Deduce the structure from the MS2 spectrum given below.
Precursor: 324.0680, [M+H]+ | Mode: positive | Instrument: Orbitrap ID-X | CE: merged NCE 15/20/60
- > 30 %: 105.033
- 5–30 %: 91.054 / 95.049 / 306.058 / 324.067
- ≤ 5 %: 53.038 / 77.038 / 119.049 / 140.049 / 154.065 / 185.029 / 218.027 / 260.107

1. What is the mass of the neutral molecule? 323.0616
2. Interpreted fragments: 306.058 C18H12NO2S+; 218.027 C11H8NO2S+; 154.065 C11H8N+; 119.049 C8H7O+; 105.033 C7H5O+; 91.054 C7H7+; 77.038 C6H5+
3. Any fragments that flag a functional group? 105.033 = benzoyl, 77.038 = phenyl
4. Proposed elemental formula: C18H13NO3S
5. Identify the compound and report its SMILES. O=C(CN1c2cccc3cccc(c23)S1(=O)=O)c1ccccc1
